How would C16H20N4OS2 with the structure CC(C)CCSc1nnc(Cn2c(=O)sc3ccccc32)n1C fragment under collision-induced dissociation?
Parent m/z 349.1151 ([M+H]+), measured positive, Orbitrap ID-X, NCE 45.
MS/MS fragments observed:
Mass | Intensity [%]
128.027 | 100
279.037 | 30
152.016 | 24
198.106 | 6
71.085 | 5
129.035 | 4
43.054 | 3
136.021 | 3
130.043 | 2
41.039 | 2
